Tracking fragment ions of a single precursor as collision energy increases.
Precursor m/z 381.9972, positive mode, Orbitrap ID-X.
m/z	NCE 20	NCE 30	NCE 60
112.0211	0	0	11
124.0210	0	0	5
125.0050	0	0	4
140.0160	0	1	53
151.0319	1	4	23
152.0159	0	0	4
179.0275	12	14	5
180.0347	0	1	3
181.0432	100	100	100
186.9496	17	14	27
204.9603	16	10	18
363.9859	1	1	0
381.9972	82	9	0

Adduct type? [M+H]+
Which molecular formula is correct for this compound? C13H12BrN5O2S
Superclass/class: Organoheterocyclic compounds / Thienopyrimidines
Please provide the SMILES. c1(C(=O)Nn2c(C)nc3sc(C)cc3c2=O)nn(C)cc1Br
